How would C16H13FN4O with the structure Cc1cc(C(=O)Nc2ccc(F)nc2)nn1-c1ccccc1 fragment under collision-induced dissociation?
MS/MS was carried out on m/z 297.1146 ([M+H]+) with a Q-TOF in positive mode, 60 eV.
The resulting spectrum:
x <- c(77.0395, 89.0392, 91.0298, 91.0548, 115.0422, 116.0501, 117.0577, 119.0246, 130.0657, 139.0309, 142.0533, 185.0719)
rel_int <- c(241, 322, 206, 169, 188, 289, 413, 771, 217, 772, 999, 236)
annotation <- c(NA, NA, NA, NA, NA, NA, NA, "C6H3N2O+", NA, "C6H4FN2O+", NA, "C11H9N2O+")
Collision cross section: 174.7
